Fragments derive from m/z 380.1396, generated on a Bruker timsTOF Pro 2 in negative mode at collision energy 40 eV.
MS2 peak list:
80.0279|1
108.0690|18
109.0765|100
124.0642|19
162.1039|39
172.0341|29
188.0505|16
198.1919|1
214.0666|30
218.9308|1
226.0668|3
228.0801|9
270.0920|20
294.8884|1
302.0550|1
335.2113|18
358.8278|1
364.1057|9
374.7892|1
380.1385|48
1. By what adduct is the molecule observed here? [M-H]-
2. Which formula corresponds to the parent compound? C16H23N5O4S
3. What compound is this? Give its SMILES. CC(C)c1nc(S(=O)(=O)NCC2CCC(c3nc(C4CC4)no3)O2)c[nH]1
